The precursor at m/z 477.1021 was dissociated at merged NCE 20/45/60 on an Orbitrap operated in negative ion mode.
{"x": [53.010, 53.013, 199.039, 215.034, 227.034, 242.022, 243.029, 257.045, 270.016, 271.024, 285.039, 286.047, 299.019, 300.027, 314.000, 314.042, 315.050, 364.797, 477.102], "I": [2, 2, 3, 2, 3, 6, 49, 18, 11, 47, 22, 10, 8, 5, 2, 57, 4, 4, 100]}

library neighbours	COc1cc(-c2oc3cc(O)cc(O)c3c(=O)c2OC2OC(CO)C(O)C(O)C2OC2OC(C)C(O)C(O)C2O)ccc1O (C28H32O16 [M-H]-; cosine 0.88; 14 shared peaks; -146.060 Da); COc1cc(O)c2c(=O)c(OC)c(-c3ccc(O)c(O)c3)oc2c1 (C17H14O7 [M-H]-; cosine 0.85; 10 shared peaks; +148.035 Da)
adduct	[M-H]-
neutral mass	478.1111
formula	C22H22O12
np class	Shikimates and Phenylpropanoids / Flavonoids / Flavonols
smiles	COc1cc(-c2oc3cc(O)cc(O)c3c(=O)c2OC2OC(CO)C(O)C(O)C2O)ccc1O
name	isorhamnetin-3-O-glucoside
reported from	Ginkgo biloba, Brassica rapa, Anthyllis onobrychoides and others
